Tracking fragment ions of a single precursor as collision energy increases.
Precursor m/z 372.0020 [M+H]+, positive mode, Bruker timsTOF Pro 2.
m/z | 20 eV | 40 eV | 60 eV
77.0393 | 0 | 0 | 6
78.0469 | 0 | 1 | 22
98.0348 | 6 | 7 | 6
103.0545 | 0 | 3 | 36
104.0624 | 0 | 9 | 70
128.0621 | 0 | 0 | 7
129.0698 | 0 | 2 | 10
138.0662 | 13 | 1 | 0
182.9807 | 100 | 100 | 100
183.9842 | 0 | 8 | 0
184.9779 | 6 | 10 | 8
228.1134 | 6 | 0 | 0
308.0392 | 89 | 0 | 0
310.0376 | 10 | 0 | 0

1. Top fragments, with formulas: 182.9807 C8H8Br+, 104.0624 C8H8+, 103.0545 C8H7+
2. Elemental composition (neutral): C13H14BrN3O3S
3. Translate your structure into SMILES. C(c1ccc(Br)cc1C)S(=O)(=O)c1n[nH]c(=O)n1CC=C
4. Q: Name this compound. 3-[(4-bromo-2-methylphenyl)methanesulfonyl]-4-(prop-2-en-1-yl)-4,5-dihydro-1H-1,2,4-triazol-5-one
